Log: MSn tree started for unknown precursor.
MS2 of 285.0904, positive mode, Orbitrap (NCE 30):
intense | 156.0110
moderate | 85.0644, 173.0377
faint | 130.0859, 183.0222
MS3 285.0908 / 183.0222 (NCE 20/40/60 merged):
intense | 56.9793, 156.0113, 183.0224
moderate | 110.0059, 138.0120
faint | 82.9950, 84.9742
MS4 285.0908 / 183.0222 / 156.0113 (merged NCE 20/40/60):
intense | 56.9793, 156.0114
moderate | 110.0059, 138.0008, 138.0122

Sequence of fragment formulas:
C12H17N2O4S+, minus C5H10O2 gives C7H7N2O2S+, minus CHN gives C6H6NO2S+
Question: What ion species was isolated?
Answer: [M+H]+
Question: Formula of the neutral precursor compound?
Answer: C12H16N2O4S
Question: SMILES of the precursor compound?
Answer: O=C(O)c1csc(CCNC(=O)C2CCCCO2)n1
